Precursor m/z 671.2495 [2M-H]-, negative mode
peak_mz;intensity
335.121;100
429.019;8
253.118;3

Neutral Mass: 336.1285
Formula: C17H18F2N2O3
Instrument: Bruker timsTOF Pro 2
Collision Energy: 40 eV
Ccs: 262.0
